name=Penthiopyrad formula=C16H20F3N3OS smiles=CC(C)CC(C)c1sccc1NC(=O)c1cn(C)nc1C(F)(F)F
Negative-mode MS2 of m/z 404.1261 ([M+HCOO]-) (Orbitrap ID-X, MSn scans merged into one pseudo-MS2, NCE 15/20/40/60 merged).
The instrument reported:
# m/z,I,ion
41.9983,24,CNO-
44.9977,73,
54.0347,27,
68.9955,40,CF3-
106.0034,48,
109.0205,152,C5H2FN2-
129.0268,31,C5H3F2N2-
134.0096,30,
149.0330,829,C5H4F3N2-
193.0224,27,
208.0797,97,C11H14NOS-
358.1188,1000,
